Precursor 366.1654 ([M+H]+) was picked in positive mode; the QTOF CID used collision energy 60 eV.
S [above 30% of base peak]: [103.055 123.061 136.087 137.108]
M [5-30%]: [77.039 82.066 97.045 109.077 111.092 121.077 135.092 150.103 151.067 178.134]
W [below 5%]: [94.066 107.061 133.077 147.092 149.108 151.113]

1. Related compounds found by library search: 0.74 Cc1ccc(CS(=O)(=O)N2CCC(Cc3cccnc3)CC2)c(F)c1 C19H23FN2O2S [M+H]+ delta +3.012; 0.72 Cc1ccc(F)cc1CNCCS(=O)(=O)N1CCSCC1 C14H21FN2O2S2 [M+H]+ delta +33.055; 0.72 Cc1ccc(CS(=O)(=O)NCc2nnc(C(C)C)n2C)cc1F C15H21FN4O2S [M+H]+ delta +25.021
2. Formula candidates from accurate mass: C18H24FN3O2S (+2.2 ppm), C13H25ClFN7S (+4.5 ppm), C13H27N5O3S2 (+7.1 ppm), C23H24ClNO (+9.5 ppm); 70 CHNOPSFCl formulas within 10 ppm
3. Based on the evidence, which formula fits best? C18H24FN3O2S
4. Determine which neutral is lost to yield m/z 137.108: C10H12FNO2S
5. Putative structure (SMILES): Cc1cc(S(=O)(=O)N2CCCC2c2c(C)nn(C)c2C)cc(C)c1F
